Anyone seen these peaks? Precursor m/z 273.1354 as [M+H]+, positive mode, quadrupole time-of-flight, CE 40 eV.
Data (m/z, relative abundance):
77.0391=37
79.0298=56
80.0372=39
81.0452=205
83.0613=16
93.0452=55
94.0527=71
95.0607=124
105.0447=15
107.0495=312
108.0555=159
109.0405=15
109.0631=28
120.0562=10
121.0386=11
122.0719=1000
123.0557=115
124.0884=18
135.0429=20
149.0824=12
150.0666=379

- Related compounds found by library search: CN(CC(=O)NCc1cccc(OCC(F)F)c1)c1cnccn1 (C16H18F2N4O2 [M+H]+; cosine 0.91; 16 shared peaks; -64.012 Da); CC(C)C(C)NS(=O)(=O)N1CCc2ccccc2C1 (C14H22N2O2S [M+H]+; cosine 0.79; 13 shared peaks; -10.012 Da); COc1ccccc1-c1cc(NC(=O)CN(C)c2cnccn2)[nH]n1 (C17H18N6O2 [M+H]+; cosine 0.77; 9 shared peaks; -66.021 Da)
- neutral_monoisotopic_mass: 272.1273
- Possible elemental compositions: C9H19F3N4S (-0.5 ppm), C14H16N4O2 (+2.9 ppm), C14H24OS2 (+4.7 ppm), C10H22ClFN2O3 (-8.0 ppm); 19 CHNOPSFCl formulas within 10 ppm
- Predicted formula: C14H16N4O2
- Annotated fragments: 150.0666 C7H8N3O+; 122.0719 C6H8N3+; 107.0495 C7H7O+
- Marker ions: 77.0391 = phenyl
- Any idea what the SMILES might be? CN(CC(=O)NCc1cccc(O)c1)c1cnccn1
- Known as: N-[(3-hydroxyphenyl)methyl]-2-[methyl(pyrazin-2-yl)amino]acetamide
